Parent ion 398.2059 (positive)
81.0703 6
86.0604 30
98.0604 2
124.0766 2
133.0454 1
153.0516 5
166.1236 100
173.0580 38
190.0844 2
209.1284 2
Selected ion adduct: [M+H]+. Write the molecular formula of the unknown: C20H26F3N3O2. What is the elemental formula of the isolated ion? C20H27F3N3O2+. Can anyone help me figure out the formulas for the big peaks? 173.0580 C9H8F3+; 86.0604 C4H8NO+; 81.0703 C6H9+. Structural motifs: lactam; urea; benzene ring; trifluoromethyl. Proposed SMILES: O=C(NCc1ccccc1CC(F)(F)F)NC1CCCC(N2CCCC2=O)C1. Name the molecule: 1-[3-(2-oxopyrrolidin-1-yl)cyclohexyl]-3-{[2-(2,2,2-trifluoroethyl)phenyl]methyl}urea. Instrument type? Bruker timsTOF Pro 2. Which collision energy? 40 eV. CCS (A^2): 190.5.
